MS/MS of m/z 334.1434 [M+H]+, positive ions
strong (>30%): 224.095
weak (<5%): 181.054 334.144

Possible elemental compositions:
C11H17F2N7O3 (+0.1 ppm), C16H20ClN5O (+1.5 ppm), C9H22F2N5O4P (-4.9 ppm), C14H24NO6P (+6.0 ppm), C9H16F5N7O (+7.4 ppm); 53 CHNOPSFCl formulas within 10 ppm
Anyone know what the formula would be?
C16H20ClN5O
Which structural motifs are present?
tertiary amine; pyridine; piperazine; aryl chloride
Putative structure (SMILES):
c1(C2CN(Cc3ccncc3Cl)CCN2C)nc(C2CC2)no1
Which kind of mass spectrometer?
Bruker timsTOF Pro 2
Collision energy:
20 eV
Collision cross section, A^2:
172.6
